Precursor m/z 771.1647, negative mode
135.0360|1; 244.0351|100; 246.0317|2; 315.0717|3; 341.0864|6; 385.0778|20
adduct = [2M-H]-
formula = C18H15FN4O3S
precursor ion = C36H29F2N8O6S2-
fragments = 385.0778 C18H14FN4O3S-; 244.0351 C12H7FN3S-
smiles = O=C(O)C1CCCN1C(=O)c1nc(-c2cccs2)n(-c2ccc(F)cc2)n1
instrument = Bruker timsTOF Pro 2
collision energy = 60 eV
ccs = 255.2
